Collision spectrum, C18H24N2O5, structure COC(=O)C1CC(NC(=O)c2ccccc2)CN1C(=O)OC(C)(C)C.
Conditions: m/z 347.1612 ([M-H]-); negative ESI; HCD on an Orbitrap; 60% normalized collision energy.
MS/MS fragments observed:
120.0450 : 57 "C7H6NO-"; 112.0035 : 34 "C4H2NO3-"; 41.9980 : 100 "CNO-".
